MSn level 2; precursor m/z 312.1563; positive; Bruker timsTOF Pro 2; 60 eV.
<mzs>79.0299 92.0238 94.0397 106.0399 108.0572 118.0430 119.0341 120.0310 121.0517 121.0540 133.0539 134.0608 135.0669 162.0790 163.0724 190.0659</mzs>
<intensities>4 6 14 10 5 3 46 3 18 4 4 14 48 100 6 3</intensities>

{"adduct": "[M+H]+", "formula": "C15H17N7O", "smiles": "CN(CC(=O)NCCc1ccccn1)c1ncnc2nc[nH]c12"}
